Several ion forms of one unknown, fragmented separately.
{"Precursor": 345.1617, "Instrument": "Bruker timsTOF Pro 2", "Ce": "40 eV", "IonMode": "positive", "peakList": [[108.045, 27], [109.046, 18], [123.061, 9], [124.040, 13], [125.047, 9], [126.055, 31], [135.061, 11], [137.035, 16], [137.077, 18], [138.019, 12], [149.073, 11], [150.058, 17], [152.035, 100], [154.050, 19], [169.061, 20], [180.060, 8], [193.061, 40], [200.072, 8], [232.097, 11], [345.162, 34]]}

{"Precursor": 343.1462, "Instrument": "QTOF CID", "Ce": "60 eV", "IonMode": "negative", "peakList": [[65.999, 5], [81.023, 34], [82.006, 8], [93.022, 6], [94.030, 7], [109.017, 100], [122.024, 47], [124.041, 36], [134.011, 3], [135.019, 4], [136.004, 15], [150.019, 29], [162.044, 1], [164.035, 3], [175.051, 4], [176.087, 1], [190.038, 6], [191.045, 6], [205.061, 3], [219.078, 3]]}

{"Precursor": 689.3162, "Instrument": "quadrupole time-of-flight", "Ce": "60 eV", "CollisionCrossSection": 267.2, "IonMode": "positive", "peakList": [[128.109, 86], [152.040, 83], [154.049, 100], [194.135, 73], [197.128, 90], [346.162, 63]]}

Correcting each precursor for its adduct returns 344.1544 from 345.1617 as [M+H]+, 344.1535 from 343.1462 as [M-H]-, 344.1545 from 689.3162 as [2M+H]+.
Molecular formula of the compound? C19H21FN2O3. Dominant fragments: from the [M+H]+ precursor, 193.061 C9H9N2O3+; 169.061 C7H9N2O3+; 154.050 C7H8NO3+; 152.035 C7H6NO3+; 126.055 C6H8NO2+. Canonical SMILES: COc1cc(=O)[nH]cc1C(=O)NC1(C(C)(C)c2ccc(F)cc2)CC1. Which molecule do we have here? N-{1-[2-(4-fluorophenyl)propan-2-yl]cyclopropyl}-4-methoxy-6-oxo-1,6-dihydropyridine-3-carboxamide.
